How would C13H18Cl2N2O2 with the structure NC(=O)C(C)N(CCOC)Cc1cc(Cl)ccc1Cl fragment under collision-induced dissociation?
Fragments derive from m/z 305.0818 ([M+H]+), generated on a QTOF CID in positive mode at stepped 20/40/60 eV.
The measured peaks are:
305.082 / 10
260.061 / 58
158.977 / 100
123.000 / 14
